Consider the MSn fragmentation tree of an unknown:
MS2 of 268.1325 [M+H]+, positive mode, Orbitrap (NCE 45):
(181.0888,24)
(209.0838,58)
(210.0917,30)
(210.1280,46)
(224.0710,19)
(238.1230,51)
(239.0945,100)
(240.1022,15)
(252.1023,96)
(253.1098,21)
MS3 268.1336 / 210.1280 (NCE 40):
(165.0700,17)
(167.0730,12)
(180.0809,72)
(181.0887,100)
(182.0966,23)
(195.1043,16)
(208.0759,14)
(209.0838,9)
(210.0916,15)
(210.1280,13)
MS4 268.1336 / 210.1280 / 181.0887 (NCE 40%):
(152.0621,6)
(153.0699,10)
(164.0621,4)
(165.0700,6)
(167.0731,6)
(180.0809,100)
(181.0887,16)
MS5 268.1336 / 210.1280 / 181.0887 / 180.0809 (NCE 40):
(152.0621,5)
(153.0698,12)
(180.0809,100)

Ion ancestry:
C17H18NO2+, minus C2H2O2 gives C15H16N+, minus C2H5 gives C13H11N+, minus H gives C13H10N+
{"formula": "C17H17NO2", "name": "HLY78", "smiles": "CCc1cccc2c1N(C)Cc1cc3c(cc1-2)OCO3"}
